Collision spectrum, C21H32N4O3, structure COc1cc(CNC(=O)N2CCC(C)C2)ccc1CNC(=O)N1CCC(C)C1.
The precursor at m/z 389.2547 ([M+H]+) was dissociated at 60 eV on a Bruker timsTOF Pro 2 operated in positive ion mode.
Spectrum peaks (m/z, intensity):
{"mz": [86.0965,112.0761,121.0650,69.0702,91.0545,83.0493,84.0811,146.0605,120.0811,176.0711,77.0388,70.0289], "ab": [1.00,0.41,0.34,0.28,0.13,0.10,0.10,0.04,0.03,0.03,0.03,0.03], "label": ["C5H12N+","C6H10NO+","C8H9O+","C5H9+","C7H7+","C5H7O+","C5H10N+","C9H8NO+","C8H10N+","C10H10NO2+","C6H5+","C3H4NO+"]}
CCS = 206.9
